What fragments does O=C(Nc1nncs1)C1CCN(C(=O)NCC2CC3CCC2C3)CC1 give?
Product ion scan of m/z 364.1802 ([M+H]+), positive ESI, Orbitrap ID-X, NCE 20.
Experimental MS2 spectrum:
high, 30-100%	112.0756 [C6H10NO+] 364.1802 [C17H26N5O2S+]
mid, 5-30%	213.0807 [C8H13N4OS+] 239.0601
low, 0-5%	263.1757 [C15H23N2O2+]
